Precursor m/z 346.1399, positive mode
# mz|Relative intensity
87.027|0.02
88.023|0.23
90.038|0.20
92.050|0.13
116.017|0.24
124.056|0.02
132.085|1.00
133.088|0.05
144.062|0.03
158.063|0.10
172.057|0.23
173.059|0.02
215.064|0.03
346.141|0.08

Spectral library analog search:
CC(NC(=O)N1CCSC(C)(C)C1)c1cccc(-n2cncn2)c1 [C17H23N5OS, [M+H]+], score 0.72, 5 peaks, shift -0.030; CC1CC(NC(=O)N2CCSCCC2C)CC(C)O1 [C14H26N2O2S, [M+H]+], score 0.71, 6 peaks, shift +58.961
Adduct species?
[M+H]+
Formula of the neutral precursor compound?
C15H21F2N3O2S
Assign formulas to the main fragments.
172.057 C8H8F2NO+; 132.085 C6H14NS+; 92.050 C6H6N+; 90.038 C3H8NS+; 88.023 C3H6NS+
Resolved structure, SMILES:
CC1CCN(C(=O)NCc2cccnc2OCC(F)F)CCS1
Which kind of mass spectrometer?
Bruker timsTOF Pro 2
Collision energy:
20/40/60 eV combined
CCS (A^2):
174.8
